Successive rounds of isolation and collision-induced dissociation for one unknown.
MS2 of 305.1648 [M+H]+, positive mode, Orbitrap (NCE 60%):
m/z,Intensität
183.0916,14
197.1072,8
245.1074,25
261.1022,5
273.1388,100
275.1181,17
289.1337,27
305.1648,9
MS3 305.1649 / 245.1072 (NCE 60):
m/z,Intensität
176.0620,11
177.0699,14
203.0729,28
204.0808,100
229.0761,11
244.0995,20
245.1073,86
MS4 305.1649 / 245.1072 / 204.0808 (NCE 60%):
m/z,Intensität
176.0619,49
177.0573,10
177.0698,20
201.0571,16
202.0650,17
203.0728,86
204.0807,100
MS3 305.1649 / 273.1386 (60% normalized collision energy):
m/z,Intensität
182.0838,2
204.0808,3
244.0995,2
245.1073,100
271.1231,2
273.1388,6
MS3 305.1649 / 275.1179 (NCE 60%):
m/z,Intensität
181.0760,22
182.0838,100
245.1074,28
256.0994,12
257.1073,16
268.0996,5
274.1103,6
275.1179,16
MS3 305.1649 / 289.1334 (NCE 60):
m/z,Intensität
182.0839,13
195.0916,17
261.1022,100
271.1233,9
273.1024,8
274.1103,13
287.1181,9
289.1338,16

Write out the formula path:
C20H21N2O+, minus C3H8O gives C17H13N2+, minus C2H3N gives C15H10N+
C20H21N2O+, minus CH4O gives C19H17N2+
C20H21N2O+, minus C2H6 gives C18H15N2O+
C20H21N2O+, minus CH4 gives C19H17N2O+
{"formula": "C20H20N2O", "smiles": "c1(Nc2c3c(nc4ccccc24)CCCC3)ccccc1OC"}
